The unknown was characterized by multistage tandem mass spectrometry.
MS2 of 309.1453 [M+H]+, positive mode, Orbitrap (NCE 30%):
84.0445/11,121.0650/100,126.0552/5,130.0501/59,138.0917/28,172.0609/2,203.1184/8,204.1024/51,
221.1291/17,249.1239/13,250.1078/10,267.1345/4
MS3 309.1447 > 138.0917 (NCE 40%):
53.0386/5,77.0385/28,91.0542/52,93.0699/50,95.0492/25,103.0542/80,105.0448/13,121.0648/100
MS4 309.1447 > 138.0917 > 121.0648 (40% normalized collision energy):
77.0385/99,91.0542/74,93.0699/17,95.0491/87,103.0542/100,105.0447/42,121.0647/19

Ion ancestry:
C15H21N2O5+ -(C7H9NO4)-> C8H12NO+ -(H3N)-> C8H9O+
Assigned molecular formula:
C15H20N2O5
Which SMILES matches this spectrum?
C(=O)(NCCc1ccc(O)cc1)C(CCC(=O)O)NC(C)=O
